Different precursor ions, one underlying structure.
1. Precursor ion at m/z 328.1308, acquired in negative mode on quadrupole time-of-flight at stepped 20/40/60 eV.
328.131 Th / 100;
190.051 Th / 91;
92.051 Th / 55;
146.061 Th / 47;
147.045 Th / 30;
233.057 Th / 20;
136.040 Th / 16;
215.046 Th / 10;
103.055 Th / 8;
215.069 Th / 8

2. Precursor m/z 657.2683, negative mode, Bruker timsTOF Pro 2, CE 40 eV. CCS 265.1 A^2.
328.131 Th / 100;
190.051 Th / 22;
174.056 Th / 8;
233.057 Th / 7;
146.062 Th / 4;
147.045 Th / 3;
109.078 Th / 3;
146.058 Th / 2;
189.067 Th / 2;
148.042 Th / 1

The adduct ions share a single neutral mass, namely 329.1381 from 328.1308 as [M-H]-, 329.1378 from 657.2683 as [2M-H]-.
FORMULA	C17H19N3O4
FRAGMENTS	from the [2M-H]- precursor, 328.131 C17H18N3O4-; 190.051 C10H8NO3-; 174.056 C10H8NO2-; 147.045 C9H7O2-; 146.062 C9H8NO-
SMILES	O=C(CCc1nc(C2CCCC2)no1)Nc1ccc(C(=O)O)cc1
